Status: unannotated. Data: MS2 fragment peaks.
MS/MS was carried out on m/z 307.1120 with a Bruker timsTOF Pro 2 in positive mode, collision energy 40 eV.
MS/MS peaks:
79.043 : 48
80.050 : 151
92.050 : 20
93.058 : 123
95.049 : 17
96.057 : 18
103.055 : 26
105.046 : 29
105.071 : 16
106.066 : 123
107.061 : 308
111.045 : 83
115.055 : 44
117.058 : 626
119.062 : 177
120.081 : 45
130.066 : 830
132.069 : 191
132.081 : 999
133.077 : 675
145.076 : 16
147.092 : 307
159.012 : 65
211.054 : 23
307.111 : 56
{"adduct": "[M+H]+", "formula": "C15H18N2O3S", "groups": "sulfonamide; pyridine; furan", "smiles": "c1(C)oc(C)cc1S(=O)(=O)NC(c1cccnc1)C1CC1"}
